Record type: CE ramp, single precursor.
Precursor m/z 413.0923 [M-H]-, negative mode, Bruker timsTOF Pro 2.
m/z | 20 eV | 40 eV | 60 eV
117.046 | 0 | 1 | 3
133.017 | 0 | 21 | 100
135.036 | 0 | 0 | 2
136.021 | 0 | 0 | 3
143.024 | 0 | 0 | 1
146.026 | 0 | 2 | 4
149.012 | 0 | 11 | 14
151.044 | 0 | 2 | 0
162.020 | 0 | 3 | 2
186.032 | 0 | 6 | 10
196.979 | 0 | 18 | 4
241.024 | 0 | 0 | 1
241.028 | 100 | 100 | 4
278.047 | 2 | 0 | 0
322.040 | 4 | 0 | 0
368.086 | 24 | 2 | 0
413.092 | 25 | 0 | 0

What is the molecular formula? C19H18N4O5S. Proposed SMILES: CN(C)S(=O)(=O)c1ccc2c(c1)oc(=O)n2Cc1nc(Cc2ccccc2)no1.
